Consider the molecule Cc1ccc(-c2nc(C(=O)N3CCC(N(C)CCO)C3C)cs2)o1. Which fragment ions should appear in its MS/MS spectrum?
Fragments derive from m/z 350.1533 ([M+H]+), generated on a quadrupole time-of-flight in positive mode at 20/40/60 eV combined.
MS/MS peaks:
| Mass | abundance |
| ----- | ----- |
| 120.045 | 60 |
| 142.124 | 10 |
| 164.017 | 12 |
| 192.012 | 100 |
| 210.023 | 4 |
| 257.075 | 3 |
| 275.086 | 72 |
| 350.154 | 33 |
Collision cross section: 190.2
